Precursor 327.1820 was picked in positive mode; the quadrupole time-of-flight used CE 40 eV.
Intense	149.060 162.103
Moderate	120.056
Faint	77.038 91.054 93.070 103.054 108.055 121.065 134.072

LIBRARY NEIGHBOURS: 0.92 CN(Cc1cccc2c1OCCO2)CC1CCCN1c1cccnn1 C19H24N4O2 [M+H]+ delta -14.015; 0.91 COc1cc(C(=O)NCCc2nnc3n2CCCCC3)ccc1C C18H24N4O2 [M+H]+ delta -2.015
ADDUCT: [M+H]+
FORMULA: C18H22N4O2
SMILES: c1cnnc(N2CCCC2CNCc2cccc3c2OCCO3)c1
